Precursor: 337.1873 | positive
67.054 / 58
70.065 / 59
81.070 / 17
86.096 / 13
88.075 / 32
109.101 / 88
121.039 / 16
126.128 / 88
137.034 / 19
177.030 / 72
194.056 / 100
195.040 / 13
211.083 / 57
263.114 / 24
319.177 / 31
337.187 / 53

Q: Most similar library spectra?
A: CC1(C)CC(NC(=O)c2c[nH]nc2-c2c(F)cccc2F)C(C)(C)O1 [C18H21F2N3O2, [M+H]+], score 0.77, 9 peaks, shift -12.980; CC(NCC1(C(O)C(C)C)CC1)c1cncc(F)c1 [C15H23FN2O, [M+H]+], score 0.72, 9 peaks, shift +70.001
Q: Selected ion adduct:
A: [M+H]+
Q: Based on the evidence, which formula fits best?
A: C16H24N4O4
Q: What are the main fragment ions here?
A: 194.056 C8H8N3O3+, 177.030 C8H5N2O3+, 126.128 C8H16N+, 109.101 C8H13+, 70.065 C4H8N+
Q: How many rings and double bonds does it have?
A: 7
Q: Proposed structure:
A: COc1ncc(NC(=O)NC2CC(C)(C)OC2(C)C)cc1C(N)=O
Q: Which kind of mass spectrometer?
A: Orbitrap ID-X
Q: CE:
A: merged NCE 20/30/60
